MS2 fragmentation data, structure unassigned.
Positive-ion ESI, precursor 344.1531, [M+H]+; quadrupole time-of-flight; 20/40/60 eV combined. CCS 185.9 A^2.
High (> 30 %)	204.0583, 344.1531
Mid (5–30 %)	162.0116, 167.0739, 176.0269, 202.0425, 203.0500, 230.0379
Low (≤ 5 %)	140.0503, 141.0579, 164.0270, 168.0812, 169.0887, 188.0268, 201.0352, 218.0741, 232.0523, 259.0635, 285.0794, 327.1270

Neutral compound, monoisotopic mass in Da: 343.1451. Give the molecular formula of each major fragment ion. 230.0379 C13H9ClNO+, 204.0583 C12H11ClN+, 202.0425 C12H9ClN+, 176.0269 C10H7ClN+, 167.0739 C12H9N+. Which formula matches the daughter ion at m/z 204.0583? C12H11ClN+. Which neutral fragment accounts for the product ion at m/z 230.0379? C6H14N2. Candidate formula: C19H22ClN3O. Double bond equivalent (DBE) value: 10. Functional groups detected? amide, primary amine, benzene ring, pyridine, piperidine, aryl chloride. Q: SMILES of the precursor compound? CC1CC(N)CCN1C(=O)c1cc(C2CC2)nc2ccc(Cl)cc12. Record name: 1-(6-chloro-2-cyclopropylquinoline-4-carbonyl)-2-methylpiperidin-4-amine.
